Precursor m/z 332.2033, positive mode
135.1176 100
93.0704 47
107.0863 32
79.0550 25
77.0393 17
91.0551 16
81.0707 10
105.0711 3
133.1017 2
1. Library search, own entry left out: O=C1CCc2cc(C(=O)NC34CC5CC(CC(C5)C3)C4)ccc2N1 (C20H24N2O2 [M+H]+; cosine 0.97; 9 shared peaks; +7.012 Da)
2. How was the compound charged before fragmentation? [M+H]+
3. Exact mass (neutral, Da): 331.1948
4. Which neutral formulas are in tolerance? C20H26FNO2 (+3.8 ppm), C15H27ClFN5 (+6.4 ppm), C23H25NO (+7.3 ppm), C15H29N3O3S (+9.2 ppm); 19 CHNOPSFCl formulas within 10 ppm
5. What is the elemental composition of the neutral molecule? C20H26FNO2
6. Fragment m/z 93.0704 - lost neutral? C13H18FNO2
7. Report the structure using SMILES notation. O=C(CCCOc1ccc(F)cc1)NC12CC3CC(CC(C3)C1)C2
8. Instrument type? Bruker timsTOF Pro 2
9. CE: 60 eV
